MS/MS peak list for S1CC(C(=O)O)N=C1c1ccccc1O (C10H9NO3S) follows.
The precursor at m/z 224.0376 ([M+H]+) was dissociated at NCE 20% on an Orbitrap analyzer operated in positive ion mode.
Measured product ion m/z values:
m/z 224.0374 1000 (C10H10NO3S+) / 120.0442 520 (C7H6NO+) / 178.0319 306 (C9H8NOS+) / 105.0002 31 (C3H5O2S+) / 86.9897 28 (C3H3OS+) / 58.9949 23 (C2H3S+)
